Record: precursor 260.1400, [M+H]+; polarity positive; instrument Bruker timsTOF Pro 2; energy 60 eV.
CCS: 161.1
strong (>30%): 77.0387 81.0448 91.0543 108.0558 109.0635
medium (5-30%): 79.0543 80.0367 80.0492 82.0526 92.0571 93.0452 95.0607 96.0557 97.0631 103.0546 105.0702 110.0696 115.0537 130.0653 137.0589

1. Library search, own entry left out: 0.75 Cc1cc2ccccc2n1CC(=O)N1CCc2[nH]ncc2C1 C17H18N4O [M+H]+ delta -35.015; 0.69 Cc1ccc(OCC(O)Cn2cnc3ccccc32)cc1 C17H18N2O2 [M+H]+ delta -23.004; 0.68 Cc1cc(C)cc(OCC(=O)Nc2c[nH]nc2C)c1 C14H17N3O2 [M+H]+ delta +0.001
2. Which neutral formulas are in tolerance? C9H20F3N3S (-1.1 ppm), C14H17N3O2 (+2.5 ppm), C11H21ClF3N (+4.9 ppm), C7H14FN9O (+8.4 ppm); 12 CHNOPSFCl formulas within 10 ppm
3. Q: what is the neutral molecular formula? C14H17N3O2
4. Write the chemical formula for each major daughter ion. 108.0558 C5H6N3+, 91.0543 C7H7+, 82.0526 C4H6N2+, 81.0448 C4H5N2+, 77.0387 C6H5+
5. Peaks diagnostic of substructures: 91.0543 = benzyl/tropylium, 77.0387 = phenyl
6. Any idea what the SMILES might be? COCC(=O)Nc1cc(CCc2ccccc2)n[nH]1
